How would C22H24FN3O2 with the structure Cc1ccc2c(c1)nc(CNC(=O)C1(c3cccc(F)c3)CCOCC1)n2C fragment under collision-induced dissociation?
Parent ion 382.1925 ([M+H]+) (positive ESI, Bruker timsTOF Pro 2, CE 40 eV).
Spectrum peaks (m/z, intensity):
109.0452:141, 123.0608:67, 135.0609:89, 149.0765:278, 159.0921:999, 161.0766:137, 179.0870:113, 382.1934:70
CCS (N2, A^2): 193.0
